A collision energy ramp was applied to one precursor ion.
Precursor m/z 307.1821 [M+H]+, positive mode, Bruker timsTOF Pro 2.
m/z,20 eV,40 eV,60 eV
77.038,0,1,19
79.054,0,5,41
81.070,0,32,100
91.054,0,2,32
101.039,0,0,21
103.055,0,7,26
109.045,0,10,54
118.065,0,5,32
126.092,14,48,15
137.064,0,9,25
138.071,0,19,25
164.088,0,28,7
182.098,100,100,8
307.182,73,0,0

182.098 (C10H13FNO+) dominates at low energy and 81.070 (C6H9+) at high energy.
Q: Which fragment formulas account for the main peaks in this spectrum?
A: 182.098 C10H13FNO+; 164.088 C10H11FN+; 138.071 C8H9FN+; 137.064 C8H8FN+; 126.092 C7H12NO+; 118.065 C8H8N+; 109.045 C7H6F+; 103.055 C8H7+
Q: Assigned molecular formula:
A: C17H23FN2O2
Q: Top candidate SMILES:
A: NC1CCCC(C(=O)N2CCOC(c3ccccc3F)C2)C1
